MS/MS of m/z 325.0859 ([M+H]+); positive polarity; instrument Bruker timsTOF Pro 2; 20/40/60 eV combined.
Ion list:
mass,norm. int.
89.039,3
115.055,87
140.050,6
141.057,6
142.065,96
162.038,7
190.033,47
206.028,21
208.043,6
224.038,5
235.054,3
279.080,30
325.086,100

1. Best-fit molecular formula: C14H16N2O5S
2. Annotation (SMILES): Cc1cnc2c(S(=O)(=O)NCC(C)(O)C(=O)O)cccc2c1
